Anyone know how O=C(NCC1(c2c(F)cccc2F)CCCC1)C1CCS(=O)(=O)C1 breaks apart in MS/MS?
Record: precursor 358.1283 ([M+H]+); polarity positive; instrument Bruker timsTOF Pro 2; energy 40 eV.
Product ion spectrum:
81.070:5[C6H9+] 85.011:4 127.036:100[C7H5F2+] 129.001:15[C5H5O2S+] 141.052:9[C8H7F2+] 147.012:20[C5H7O3S+] 153.052:45[C9H7F2+] 195.099:5[C12H13F2+]
CCS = 177.6
